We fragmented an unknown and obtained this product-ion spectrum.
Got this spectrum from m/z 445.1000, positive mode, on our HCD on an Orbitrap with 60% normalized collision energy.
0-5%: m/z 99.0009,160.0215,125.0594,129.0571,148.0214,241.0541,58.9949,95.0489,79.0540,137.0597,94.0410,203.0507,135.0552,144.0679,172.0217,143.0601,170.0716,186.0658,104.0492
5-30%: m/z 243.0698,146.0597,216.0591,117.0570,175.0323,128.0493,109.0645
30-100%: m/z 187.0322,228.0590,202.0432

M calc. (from [M+H]+): 445.1000 - 1.0073 = 444.0927 Da
Mass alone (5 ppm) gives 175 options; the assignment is C20H20N4O4S2, error +0.3 ppm, RDBE 13.
With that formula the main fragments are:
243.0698 C12H11N4S+, loss of C8H10O4S
228.0590 C12H10N3S+, loss of C8H11NO4S
216.0591 C11H10N3S+, loss of C9H11NO4S
202.0432 C10H8N3S+, loss of C10H13NO4S
125.0594 C7H9O2+, loss of C13H12N4O2S2
109.0645 C7H9O+, loss of C13H12N4O3S2
Substructure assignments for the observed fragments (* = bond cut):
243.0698 *NCc1c(-c2ccccc2)nc2sc(C)nn12
228.0590 *Cc1c(-c2ccccc2)nc2sc(C)nn12
216.0591 *c1c(-c2ccccc2)nc2sc(C)nn12
202.0432 *c1nn2c(*)c(-c3ccccc3)nc2s1
Record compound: 2,5-DIMETHOXY-N-({2-METHYL-6-PHENYLIMIDAZO[2,1-B][1,3,4]THIADIAZOL-5-YL}METHYL)BENZENE-1-SULFONAMIDE [C20H20N4O4S2] c1(S(=O)(=O)NCc2c(-c3ccccc3)nc3sc(C)nn23)cc(OC)ccc1OC
